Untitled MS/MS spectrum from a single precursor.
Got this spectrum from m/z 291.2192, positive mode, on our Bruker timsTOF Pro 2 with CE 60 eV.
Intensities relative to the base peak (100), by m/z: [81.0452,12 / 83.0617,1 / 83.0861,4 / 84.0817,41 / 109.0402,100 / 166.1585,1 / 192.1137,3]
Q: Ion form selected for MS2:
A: [M+H]+
Q: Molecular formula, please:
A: C16H26N4O
Q: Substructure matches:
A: amide, tertiary amine, pyrrolidine, imidazole
Q: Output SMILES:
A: Cc1nc(C(=O)NCC2CCCN2C2CCCCC2)c[nH]1
Q: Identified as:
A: N-[(1-cyclohexylpyrrolidin-2-yl)methyl]-2-methyl-1H-imidazole-4-carboxamide
